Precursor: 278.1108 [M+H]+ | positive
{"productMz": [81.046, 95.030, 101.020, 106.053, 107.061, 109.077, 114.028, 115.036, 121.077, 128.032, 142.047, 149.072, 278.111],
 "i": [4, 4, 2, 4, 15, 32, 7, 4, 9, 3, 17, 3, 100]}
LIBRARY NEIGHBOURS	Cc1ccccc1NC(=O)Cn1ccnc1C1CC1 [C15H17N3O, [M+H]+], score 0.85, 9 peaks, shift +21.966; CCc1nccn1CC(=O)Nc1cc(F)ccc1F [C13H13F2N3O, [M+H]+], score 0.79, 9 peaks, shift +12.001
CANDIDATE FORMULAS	C9H11N9O2 (-0.2 ppm), C16H17ClFN (+0.6 ppm), C9H19N5OS2 (+1.5 ppm), C14H13F2N3O (+3.1 ppm), C9H13F6N3 (+7.8 ppm); 23 CHNOPSFCl formulas within 10 ppm
FORMULA	C14H13F2N3O
FRAGMENTS	142.047 C7H6F2N+; 115.036 C6H5F2+; 114.028 C6H4F2+
SMILES	O=C(Cn1ccnc1C1CC1)Nc1ccc(F)c(F)c1
INSTRUMENT	Bruker timsTOF Pro 2
COLLISION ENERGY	20/40/60 eV combined
